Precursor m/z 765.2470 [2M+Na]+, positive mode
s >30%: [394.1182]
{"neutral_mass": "371.1281", "formula": "C19H18FN3O4", "instrument": "Bruker timsTOF Pro 2", "collision_energy": "20 eV", "ccs": "288.1"}
